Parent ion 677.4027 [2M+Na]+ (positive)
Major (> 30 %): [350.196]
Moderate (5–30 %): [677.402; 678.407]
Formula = C18H25N5O
Instrument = Bruker timsTOF Pro 2
Collision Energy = 20 eV
Ccs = 260.4
